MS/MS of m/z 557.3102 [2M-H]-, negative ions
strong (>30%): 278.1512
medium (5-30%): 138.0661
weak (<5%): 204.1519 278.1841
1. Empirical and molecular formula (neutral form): C14H21N3O3
2. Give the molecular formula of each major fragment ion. 278.1512 C14H20N3O3-, 204.1519 C12H18N3-, 138.0661 C6H8N3O-
3. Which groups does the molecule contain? carboxylic acid; amide; pyrazole
4. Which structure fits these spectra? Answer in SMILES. CCn1cc(C(=O)NC2CCCCCC2C(=O)O)cn1
5. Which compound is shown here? 2-(1-ethyl-1H-pyrazole-4-amido)cycloheptane-1-carboxylic acid
6. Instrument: Bruker timsTOF Pro 2
7. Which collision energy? 40 eV
8. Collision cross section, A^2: 236.4
